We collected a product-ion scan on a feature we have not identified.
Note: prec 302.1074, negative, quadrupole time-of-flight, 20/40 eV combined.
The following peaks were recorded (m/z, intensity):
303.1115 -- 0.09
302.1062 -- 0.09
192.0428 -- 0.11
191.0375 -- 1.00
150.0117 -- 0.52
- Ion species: [M-H]-
- State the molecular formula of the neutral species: C16H18ClN3O
- Library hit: 1-(4-chlorophenyl)-N-cyclopentyl-3-methyl-1H-pyrazole-4-carboxamide
- Structure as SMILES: Cc1nn(-c2ccc(Cl)cc2)cc1C(=O)NC1CCCC1
